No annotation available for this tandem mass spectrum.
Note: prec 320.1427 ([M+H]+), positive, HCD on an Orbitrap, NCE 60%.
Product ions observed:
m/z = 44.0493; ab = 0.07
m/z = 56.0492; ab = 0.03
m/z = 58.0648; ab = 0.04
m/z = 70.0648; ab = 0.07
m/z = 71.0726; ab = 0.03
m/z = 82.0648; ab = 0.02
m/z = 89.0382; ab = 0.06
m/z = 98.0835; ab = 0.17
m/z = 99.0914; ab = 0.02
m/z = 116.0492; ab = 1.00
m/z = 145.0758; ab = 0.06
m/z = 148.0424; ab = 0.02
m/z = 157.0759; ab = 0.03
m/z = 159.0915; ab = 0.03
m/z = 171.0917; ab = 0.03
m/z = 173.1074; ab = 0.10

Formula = C16H21N3O2S
Smiles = N#Cc1cccc(CN2CCCN(S(=O)(=O)C3CC3)CC2)c1
